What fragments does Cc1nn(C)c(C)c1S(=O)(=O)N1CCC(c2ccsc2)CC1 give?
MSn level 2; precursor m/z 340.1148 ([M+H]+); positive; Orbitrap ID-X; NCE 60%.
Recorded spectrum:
mz=56.049 int=999 (C3H6N+); mz=173.038 int=517 (C6H9N2O2S+); mz=125.071 int=322; mz=110.084 int=295 (C6H10N2+); mz=109.076 int=151 (C6H9N2+); mz=127.086 int=97; mz=68.049 int=96 (C4H6N+); mz=42.034 int=96 (C2H4N+); mz=146.957 int=64; mz=111.091 int=59 (C6H11N2+); mz=84.080 int=53 (C5H10N+); mz=82.065 int=50 (C5H8N+); mz=168.084 int=49 (C9H14NS+); mz=97.010 int=40 (C5H5S+); mz=55.054 int=38 (C4H7+); mz=166.069 int=38 (C9H12NS+); mz=175.033 int=36; mz=137.042 int=26 (C8H9S+); mz=121.065 int=22; mz=155.027 int=21 (C6H7N2OS+)
